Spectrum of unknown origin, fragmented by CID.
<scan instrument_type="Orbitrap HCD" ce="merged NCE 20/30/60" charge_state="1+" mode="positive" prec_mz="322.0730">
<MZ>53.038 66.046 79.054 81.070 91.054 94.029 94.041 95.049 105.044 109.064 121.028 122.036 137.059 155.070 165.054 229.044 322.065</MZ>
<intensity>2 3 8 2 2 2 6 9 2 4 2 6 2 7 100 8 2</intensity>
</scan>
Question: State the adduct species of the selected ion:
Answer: [M+H]+
Question: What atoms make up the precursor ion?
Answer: C15H16NO5S+
Question: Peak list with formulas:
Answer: 165.054 C9H9O3+; 95.049 C6H7O+; 79.054 C6H7+
Question: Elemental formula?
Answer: C15H15NO5S
Question: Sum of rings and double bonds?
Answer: 9
Question: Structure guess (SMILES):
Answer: COc1cc(C(=O)Nc2ccsc2C(=O)OC)ccc1OC
